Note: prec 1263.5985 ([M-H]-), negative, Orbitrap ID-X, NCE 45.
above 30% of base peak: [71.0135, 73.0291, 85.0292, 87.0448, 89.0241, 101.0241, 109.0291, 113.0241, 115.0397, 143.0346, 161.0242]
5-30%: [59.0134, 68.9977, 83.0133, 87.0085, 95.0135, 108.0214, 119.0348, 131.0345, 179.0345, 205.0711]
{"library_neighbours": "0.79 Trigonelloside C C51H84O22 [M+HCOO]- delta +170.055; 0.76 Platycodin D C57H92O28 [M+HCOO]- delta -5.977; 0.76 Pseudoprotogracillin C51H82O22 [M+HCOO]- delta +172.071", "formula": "C60H96O28", "diagnostic_ions": "113.0241 = hexuronic-acid or hexose ring fragment, 59.0134 = acetate or sugar cross-ring ion", "smiles": "CC(=O)OC1C(OC(=O)C(C)C)C2(CO)C(CC1(C)C)C1=CCC3C4(C)CCC(OC5OC(C)C(OC6OC(C(=O)O)C(O)C(OC7OC(CO)C(O)C(O)C7OC7OC(CO)C(O)C(O)C7O)C6O)C(O)C5O)C(C)(C)C4CCC3(C)C1(C)C(O)C2O"}
